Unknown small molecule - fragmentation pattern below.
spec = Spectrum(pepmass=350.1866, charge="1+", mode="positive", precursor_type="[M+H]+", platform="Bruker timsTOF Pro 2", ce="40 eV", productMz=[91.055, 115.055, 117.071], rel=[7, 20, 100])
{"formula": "C21H23N3O2", "smiles": "O=C(NC1CCN(C(=O)C2(c3ccccc3)CC2)CC1)c1cccnc1"}
